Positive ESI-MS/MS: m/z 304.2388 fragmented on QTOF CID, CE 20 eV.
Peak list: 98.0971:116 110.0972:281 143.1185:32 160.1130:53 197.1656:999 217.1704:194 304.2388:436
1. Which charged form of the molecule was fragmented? [M+H]+
2. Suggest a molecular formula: C18H29N3O
3. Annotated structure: CCCNC(=O)C(C)N1CCC(Nc2ccc(C)cc2)CC1
4. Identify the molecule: 2-{4-[(4-methylphenyl)amino]piperidin-1-yl}-N-propylpropanamide
